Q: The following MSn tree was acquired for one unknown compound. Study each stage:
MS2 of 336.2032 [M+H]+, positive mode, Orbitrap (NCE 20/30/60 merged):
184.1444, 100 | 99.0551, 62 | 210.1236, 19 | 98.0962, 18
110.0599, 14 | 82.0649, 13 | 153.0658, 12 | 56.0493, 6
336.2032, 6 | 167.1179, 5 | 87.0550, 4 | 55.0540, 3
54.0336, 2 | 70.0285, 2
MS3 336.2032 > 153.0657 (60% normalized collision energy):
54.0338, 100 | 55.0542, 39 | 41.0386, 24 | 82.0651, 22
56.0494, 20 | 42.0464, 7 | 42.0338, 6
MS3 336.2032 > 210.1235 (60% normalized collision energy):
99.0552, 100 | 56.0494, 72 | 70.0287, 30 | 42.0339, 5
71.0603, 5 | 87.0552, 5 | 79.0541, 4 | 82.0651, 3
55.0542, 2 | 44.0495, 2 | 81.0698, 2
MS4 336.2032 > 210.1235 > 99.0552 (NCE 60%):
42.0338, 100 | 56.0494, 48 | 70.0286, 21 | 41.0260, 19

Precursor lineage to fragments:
C16H26N5O3+ -(C9H17N3O)-> C7H9N2O2+
C16H26N5O3+ -(C6H10N2O)-> C10H16N3O2+ -(C6H9NO)-> C4H7N2O+
formula	C16H25N5O3
smiles	CCc1nc(CNC(=O)N2CCC(CN3CCNC3=O)CC2)co1
